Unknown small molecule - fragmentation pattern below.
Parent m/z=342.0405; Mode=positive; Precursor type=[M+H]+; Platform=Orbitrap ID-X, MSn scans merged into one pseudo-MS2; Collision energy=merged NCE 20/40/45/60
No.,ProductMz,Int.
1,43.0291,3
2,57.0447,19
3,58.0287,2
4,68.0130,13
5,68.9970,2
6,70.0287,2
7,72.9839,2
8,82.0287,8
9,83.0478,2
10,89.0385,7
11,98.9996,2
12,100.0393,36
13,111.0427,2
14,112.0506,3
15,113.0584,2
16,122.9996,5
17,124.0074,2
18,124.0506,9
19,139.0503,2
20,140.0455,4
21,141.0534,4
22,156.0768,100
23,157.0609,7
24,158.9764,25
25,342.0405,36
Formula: C14H13Cl2N3O3
Smiles: COc1cc(OC)nc(NC(=O)Cc2c(Cl)cccc2Cl)n1
